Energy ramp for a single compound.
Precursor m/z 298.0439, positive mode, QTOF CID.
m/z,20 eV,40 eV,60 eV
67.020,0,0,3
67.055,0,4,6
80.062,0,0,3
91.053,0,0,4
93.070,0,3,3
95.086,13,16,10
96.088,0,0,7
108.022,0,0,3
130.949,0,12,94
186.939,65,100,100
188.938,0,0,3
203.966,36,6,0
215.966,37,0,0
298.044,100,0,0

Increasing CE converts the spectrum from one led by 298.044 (C13H17BrNO2+) to one led by 186.939 (C6H4BrO2+).
Give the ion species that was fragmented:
[M+H-CH3OH]+
Dominant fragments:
215.966 C7H7BrNO2+; 203.966 C6H7BrNO2+; 186.939 C6H4BrO2+; 130.949 C4H4Br+; 95.086 C7H11+
Suggest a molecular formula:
C14H20BrNO3
Which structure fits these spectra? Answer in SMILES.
COC1(CNC(=O)c2oc(Br)cc2C)CCCCC1
